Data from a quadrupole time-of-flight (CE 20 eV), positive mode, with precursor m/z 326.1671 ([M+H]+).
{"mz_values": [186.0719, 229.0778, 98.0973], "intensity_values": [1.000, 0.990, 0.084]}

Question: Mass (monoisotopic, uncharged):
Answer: 325.1590
Question: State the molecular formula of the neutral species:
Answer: C19H20FN3O
Question: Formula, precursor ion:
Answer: C19H21FN3O+
Question: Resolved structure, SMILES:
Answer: C=CCN(CC=C)C(=O)NC(c1ccc(F)cc1)c1ccccn1
Question: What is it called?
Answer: 1-[(4-fluorophenyl)(pyridin-2-yl)methyl]-3,3-bis(prop-2-en-1-yl)urea
